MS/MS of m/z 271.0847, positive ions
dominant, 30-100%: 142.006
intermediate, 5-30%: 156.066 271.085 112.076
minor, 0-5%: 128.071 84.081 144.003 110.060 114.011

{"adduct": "[M+H]+", "formula": "C12H15ClN2O3", "diagnostic_ions": "84.081 = tetrahydropyridinium (piperidine type)", "smiles": "Cn1cc(Cl)cc1C(=O)N1CCC(C(=O)O)CC1", "instrument": "Bruker timsTOF Pro 2", "collision_energy": "20 eV", "ccs": "160.9"}
